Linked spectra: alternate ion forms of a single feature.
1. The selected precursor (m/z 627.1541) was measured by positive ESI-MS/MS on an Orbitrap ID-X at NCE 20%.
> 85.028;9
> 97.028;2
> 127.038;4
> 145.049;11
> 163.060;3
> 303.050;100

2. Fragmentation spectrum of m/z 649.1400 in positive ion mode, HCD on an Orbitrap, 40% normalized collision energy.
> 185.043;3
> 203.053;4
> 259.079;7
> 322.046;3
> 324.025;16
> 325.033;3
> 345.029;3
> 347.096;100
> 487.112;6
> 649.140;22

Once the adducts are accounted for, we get 626.1468 from 627.1541 as [M+H]+; 626.1508 from 649.1400 as [M+Na]+.
Formula	C27H30O17
Fragments	from the [M+H]+ precursor, 303.050 C15H11O7+, 145.049 C6H9O4+, 127.038 C6H7O3+, 85.028 C4H5O2+
Np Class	Shikimates and Phenylpropanoids > Flavonoids > Flavonols
Name	Quercetin 3-gentiobioside
Smiles	O=c1c(OC2OC(COC3OC(CO)C(O)C(O)C3O)C(O)C(O)C2O)c(-c2ccc(O)c(O)c2)oc2cc(O)cc(O)c12
Reported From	Vicia faba, Vachellia tortilis, Arnica viscosa, Arnica venosa, among others
